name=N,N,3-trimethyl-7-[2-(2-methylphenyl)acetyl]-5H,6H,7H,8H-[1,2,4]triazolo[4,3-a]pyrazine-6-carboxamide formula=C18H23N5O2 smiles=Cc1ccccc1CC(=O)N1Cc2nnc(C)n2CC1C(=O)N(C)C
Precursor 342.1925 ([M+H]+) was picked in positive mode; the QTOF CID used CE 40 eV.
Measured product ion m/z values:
269.140:11
247.145:10
210.136:20
200.119:12
165.078:19
137.083:100
105.070:77
96.056:48
